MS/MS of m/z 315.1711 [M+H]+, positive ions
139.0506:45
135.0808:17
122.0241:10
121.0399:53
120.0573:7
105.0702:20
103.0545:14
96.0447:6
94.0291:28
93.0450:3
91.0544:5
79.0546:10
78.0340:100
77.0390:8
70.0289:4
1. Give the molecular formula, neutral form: C18H22N2O3
2. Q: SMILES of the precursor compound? COc1ccc(C(C)NC(=O)c2ccc(OC(C)C)nc2)cc1
3. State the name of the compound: N-[1-(4-methoxyphenyl)ethyl]-6-(propan-2-yloxy)pyridine-3-carboxamide
4. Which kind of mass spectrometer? Bruker timsTOF Pro 2
5. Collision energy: 60 eV
6. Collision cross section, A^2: 188.4
